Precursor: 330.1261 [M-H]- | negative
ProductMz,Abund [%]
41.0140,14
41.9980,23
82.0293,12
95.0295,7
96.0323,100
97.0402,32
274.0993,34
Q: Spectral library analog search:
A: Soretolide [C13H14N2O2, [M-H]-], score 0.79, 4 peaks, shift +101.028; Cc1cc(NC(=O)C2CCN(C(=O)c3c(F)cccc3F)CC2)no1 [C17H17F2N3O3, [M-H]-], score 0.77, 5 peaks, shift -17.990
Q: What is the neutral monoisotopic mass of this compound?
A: 331.1332
Q: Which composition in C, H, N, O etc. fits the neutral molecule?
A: C17H18FN3O3
Q: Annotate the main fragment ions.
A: 274.0993 C14H13FN3O2-; 97.0402 C4H5N2O-; 96.0323 C4H4N2O-; 82.0293 C4H4NO-; 41.9980 CNO-
Q: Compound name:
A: 1-(2-fluorobenzoyl)-N-(5-methyl-1,2-oxazol-3-yl)piperidine-4-carboxamide
Q: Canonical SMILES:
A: Cc1cc(NC(=O)C2CCN(C(=O)c3ccccc3F)CC2)no1
Q: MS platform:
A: Orbitrap ID-X
Q: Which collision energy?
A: NCE 60%
